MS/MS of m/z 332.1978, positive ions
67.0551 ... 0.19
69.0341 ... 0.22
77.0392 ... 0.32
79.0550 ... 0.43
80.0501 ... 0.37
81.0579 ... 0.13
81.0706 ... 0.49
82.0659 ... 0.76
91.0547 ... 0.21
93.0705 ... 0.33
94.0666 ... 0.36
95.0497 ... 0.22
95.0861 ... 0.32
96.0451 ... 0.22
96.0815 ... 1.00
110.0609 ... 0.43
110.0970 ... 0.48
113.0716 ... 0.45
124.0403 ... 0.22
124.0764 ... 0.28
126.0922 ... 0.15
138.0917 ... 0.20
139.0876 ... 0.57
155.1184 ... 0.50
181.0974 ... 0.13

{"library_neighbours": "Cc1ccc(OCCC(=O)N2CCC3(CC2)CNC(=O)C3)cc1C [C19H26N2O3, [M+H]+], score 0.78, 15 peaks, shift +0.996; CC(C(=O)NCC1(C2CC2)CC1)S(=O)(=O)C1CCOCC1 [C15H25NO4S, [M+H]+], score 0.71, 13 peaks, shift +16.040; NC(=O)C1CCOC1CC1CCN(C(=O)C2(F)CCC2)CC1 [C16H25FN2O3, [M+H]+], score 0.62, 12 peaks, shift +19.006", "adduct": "[M+H]+", "candidate_formulas": "C9H27FN7O3P (+2.5 ppm), C18H25N3O3 (+2.8 ppm), C15H29ClF3NO (+4.7 ppm), C15H29N3O3S (-7.4 ppm); 23 CHNOPSFCl formulas within 10 ppm", "formula": "C18H25N3O3", "fragments": "155.1184 C8H15N2O+; 139.0876 C7H11N2O+; 96.0815 C6H10N+; 82.0659 C5H8N+; 81.0706 C6H9+", "smiles": "O(c1ccccc1)C(C)CNC(=O)N1CCC2(CC1)CNC(=O)C2", "instrument": "Bruker timsTOF Pro 2", "collision_energy": "60 eV", "ccs": "188.9"}
